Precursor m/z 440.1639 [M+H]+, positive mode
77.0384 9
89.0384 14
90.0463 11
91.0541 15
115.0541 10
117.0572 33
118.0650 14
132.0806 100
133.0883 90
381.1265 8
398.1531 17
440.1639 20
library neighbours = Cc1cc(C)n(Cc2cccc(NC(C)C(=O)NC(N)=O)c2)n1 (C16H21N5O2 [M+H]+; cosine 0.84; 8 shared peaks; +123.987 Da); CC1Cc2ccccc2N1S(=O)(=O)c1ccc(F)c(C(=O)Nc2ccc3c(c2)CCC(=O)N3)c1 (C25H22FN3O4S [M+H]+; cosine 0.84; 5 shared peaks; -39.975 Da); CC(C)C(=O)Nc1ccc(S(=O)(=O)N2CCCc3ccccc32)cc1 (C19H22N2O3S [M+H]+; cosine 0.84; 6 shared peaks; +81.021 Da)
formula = C23H25N3O4S
groups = amide; aniline nitrogen; sulfonamide; benzene ring
smiles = CCc1noc(NC(C)=O)c1-c1ccc(C)c(S(=O)(=O)N2CCCc3ccccc32)c1
name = N-{3-ETHYL-4-[4-METHYL-3-(1,2,3,4-TETRAHYDROQUINOLINE-1-SULFONYL)PHENYL]-1,2-OXAZOL-5-YL}ACETAMIDE
instrument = Orbitrap ID-X, MSn scans merged into one pseudo-MS2
collision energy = merged NCE 15/20/30/40/60
